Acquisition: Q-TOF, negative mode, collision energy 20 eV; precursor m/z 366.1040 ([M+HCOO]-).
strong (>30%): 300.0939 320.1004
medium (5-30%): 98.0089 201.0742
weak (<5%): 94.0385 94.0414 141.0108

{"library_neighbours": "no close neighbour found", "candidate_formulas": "C14H16FN5OS (-0.5 ppm), C11H22F3NO2S2 (+4.3 ppm), C8H18F3N5O3S (-7.6 ppm), C11H17ClF5N3 (+8.3 ppm), C9H14ClF2N9 (+9.1 ppm); 51 CHNOPSFCl formulas within 10 ppm", "formula": "C14H16FN5OS", "precursor_ion": "C15H17FN5O3S-", "smiles": "O=C(NCC1CC(F)CN1c1cccnn1)Nc1ccsc1"}
